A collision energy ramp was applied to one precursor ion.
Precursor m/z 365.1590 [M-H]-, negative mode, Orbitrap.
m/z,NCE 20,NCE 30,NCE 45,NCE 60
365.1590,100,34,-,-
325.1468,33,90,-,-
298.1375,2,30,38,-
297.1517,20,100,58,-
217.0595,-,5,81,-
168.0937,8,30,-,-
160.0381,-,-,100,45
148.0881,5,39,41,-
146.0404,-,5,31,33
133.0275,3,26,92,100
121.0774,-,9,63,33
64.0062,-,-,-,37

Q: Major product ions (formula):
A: 325.1468 C18H18FN4O-; 298.1375 C17H17FN3O-; 297.1517 C17H18FN4-; 168.0937 C8H11FN3-; 148.0881 C8H10N3-; 146.0404 C9H5FN-; 121.0774 C7H9N2-; 64.0062 C3N2-
Q: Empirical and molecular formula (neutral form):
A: C18H21F3N4O
Q: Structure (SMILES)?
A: CC(C)Cn1ncc(NC(=O)N2CCc3cc(F)ccc3C2)c1C(F)F
